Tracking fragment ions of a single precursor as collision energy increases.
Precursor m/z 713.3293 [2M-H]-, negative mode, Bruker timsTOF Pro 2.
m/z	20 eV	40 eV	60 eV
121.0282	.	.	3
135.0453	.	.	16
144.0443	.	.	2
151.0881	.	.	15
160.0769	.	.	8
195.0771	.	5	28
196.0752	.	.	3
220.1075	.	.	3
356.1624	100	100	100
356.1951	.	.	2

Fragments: 356.1624 C19H22N3O4-, 195.0771 C9H11N2O3-, 151.0881 C8H11N2O-, 135.0453 C8H7O2-
Formula: C19H23N3O4
Smiles: Cn1cc(C(=O)N2CCOC(c3cccc(O)c3)C2)c(C2CCOC2)n1
Name: 3-{4-[1-methyl-3-(oxolan-3-yl)-1H-pyrazole-4-carbonyl]morpholin-2-yl}phenol
